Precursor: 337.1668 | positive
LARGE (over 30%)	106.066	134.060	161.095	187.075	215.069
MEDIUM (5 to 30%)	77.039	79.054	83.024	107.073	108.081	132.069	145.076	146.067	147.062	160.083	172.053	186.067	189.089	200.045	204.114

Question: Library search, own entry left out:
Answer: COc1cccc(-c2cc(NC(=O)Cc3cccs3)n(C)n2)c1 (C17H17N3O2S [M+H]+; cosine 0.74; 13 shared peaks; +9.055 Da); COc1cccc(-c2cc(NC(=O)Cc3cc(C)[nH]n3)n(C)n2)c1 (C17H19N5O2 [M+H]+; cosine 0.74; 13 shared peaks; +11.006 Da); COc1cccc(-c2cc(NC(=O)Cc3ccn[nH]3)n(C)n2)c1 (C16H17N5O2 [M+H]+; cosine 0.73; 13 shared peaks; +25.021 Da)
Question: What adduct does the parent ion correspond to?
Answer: [M+H]+
Question: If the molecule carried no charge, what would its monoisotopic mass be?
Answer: 336.1586
Question: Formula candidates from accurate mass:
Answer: C19H20N4O2 (+2.7 ppm), C14H21ClN8 (+5.2 ppm), C14H26FN2O4P (-5.6 ppm); 43 CHNOPSFCl formulas within 10 ppm
Question: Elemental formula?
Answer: C19H20N4O2
Question: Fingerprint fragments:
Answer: 77.039 = phenyl
Question: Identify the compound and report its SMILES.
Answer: c1cncc(C)c1CC(=O)Nc1cc(-c2cccc(OC)c2)nn1C
Question: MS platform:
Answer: Bruker timsTOF Pro 2
Question: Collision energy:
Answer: 60 eV
Question: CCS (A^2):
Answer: 182.2
